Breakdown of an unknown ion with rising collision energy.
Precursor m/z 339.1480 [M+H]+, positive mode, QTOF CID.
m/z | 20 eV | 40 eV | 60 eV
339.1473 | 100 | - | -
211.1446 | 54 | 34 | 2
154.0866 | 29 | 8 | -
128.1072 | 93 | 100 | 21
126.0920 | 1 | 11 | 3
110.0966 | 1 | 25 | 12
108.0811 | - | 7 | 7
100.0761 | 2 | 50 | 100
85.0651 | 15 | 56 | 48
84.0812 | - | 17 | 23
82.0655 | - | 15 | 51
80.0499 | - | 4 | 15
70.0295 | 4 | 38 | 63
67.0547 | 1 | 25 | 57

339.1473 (C17H24ClN2O3+) rules the low-energy spectrum, and 100.0761 (C5H10NO+) rules the high-energy one.
FRAGMENTS	211.1446 C11H19N2O2+, 154.0866 C8H12NO2+, 128.1072 C7H14NO+, 126.0920 C7H12NO+, 110.0966 C7H12N+, 100.0761 C5H10NO+, 85.0651 C5H9O+, 84.0812 C5H10N+
FORMULA	C17H23ClN2O3
SMILES	CC(CNC(=O)N1CCOC2(CCC2)C1)Oc1ccc(Cl)cc1
